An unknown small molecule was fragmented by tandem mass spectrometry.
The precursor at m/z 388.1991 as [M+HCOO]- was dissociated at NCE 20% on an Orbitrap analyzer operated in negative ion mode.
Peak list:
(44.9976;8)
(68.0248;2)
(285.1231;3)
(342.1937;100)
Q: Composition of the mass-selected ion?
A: C19H26N5O4-
Q: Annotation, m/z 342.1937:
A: C18H24N5O2-
Q: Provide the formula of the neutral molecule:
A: C18H25N5O2
Q: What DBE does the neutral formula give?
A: 9
Q: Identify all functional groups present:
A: urea; benzene ring; piperidine
Q: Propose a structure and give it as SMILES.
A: O(CCCC)c1ccc(NC(=O)N2CCC(n3ccnn3)CC2)cc1
